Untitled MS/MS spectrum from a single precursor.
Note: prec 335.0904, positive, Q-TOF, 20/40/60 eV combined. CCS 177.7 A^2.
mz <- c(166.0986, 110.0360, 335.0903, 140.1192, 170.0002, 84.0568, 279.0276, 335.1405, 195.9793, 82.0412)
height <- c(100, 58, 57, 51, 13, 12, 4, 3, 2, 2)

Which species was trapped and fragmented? [M+H]+. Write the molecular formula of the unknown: C11H13F3N6OS. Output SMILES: CC(C)Cn1cc(NC(=O)Nc2nnc(C(F)(F)F)s2)cn1.
